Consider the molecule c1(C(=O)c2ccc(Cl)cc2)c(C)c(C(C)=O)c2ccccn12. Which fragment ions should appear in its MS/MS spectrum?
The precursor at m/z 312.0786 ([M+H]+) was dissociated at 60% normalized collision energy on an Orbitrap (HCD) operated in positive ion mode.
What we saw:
- abundant [>30%]: 138.9949 [C7H4ClO+]
- less abundant [5-30%]: 139.0058; 129.0105; 43.0179 [C2H3O+]
- low abundance [<5%]: 158.0605 [C10H8NO+]
